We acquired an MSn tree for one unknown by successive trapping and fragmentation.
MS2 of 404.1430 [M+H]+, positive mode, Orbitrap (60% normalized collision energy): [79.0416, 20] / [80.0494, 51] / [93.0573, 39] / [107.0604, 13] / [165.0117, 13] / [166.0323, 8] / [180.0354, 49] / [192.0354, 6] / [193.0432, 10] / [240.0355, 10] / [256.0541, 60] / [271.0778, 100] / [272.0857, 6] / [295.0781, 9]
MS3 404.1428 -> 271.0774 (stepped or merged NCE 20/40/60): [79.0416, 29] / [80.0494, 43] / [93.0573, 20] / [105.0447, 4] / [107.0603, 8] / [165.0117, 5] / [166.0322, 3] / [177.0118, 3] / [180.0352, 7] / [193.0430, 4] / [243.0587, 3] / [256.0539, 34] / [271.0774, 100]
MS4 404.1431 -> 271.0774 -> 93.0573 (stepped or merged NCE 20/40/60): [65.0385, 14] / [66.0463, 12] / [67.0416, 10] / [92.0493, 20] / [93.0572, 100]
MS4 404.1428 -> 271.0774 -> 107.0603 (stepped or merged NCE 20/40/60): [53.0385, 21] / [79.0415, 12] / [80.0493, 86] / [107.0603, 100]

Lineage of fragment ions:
C23H22N3O2S+ -(C9H9O)-> C14H13N3OS+ -(C8H6N2OS)-> C6H7N+
C23H22N3O2S+ -(C9H9O)-> C14H13N3OS+ -(C8H6NOS)-> C6H7N2+
- Give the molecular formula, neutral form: C23H21N3O2S
- SMILES: COc1ccc2nc(N(Cc3ccncc3)C(=O)CCc3ccccc3)sc2c1
